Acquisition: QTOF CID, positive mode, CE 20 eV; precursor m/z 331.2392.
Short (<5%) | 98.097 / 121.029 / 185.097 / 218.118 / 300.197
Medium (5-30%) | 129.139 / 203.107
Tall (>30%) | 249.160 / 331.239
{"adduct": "[M+H]+", "formula": "C20H30N2O2", "precursor_ion": "C20H31N2O2+", "groups": "amide, secondary amine, benzene ring, piperidine", "smiles": "CNCC1CCCN(C(=O)c2ccccc2OC2CCCCC2)C1"}
